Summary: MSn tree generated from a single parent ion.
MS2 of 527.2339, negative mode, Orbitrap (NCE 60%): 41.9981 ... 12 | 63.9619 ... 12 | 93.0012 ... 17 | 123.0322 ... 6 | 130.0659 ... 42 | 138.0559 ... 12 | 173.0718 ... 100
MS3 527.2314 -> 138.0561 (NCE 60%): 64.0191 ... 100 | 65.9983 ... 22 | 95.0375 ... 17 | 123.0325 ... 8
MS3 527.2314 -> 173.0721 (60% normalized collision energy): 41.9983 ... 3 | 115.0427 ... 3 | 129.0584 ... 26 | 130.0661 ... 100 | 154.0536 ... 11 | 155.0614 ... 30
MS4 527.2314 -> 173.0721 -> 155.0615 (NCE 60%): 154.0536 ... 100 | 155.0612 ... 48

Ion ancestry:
C27H35N4O5S- -(C20H27N3O3S)-> C7H8NO2-
C27H35N4O5S- -(C17H26N2O4S)-> C10H9N2O- -(H2O)-> C10H7N2-
Question: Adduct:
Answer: [M-H]-
Question: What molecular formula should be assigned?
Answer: C27H36N4O5S
Question: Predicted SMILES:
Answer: CCS(=O)(=O)N1CCC(C(C)n2c(C)c(C(=O)NCc3c(OC)cc(C)[nH]c3=O)c3ccccc32)CC1
